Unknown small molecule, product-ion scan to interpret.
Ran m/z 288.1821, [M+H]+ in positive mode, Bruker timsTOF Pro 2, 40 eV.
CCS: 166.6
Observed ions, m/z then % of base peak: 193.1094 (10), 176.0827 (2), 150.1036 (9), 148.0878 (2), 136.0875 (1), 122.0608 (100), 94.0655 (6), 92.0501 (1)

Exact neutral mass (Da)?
287.1746
State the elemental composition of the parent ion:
C15H22N5O+
Formula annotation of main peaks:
193.1094 C9H13N4O+; 150.1036 C8H12N3+; 122.0608 C7H8NO+; 94.0655 C6H8N+
m/z 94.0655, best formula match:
C6H8N+
Neutral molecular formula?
C15H21N5O
Resolved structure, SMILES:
Cc1nc(C2CCCCN2C(=O)c2ccc(C)n2C)n[nH]1
